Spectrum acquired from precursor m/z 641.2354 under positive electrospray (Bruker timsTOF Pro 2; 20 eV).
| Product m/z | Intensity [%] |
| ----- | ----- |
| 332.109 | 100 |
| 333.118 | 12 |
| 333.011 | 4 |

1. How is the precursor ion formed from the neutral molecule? [2M+Na]+
2. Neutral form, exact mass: 309.1226
3. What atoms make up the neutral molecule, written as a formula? C16H15N5O2
